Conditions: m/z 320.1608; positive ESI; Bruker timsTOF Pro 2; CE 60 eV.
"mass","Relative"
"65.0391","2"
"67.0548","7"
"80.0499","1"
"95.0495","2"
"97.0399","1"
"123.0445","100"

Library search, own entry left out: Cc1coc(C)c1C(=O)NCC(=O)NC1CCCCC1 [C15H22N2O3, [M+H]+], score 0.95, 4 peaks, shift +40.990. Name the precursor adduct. [M+H]+. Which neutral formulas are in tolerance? C16H21N3O4 (+1.0 ppm), C14H23F2N3OS (+1.7 ppm), C13H22FN3O5 (-2.6 ppm); 30 CHNOPSFCl formulas within 10 ppm. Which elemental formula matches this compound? C16H21N3O4. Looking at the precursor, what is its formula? C16H22N3O4+. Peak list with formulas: 123.0445 C7H7O2+; 67.0548 C5H7+. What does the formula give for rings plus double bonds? 8. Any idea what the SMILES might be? CCn1cc(OC2COCC2NC(=O)c2cc(C)c(C)o2)cn1.
